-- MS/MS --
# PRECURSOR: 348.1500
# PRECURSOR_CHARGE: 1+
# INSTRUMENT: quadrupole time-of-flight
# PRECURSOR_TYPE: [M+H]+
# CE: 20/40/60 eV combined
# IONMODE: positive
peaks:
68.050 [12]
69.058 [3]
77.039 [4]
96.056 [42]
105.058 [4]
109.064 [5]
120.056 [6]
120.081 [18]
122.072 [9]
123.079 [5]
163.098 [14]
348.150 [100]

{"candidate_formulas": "C11H25NO11 (-0.1 ppm), C16H21N5O2S (+3.2 ppm), C12H25Cl2F2N5 (-8.0 ppm), C16H18FN5O3 (+9.7 ppm), C10H26FN5O3S2 (-9.8 ppm); 63 CHNOPSFCl formulas within 10 ppm", "formula": "C16H21N5O2S", "fragments": "163.098 C8H11N4+, 122.072 C6H8N3+, 120.081 C8H10N+, 96.056 C4H6N3+, 68.050 C4H6N+", "smiles": "CN(C)c1cccc(S(=O)(=O)N2CCN(c3cnccn3)CC2)c1", "name": "N,N-dimethyl-3-{[4-(pyrazin-2-yl)piperazin-1-yl]sulfonyl}aniline"}
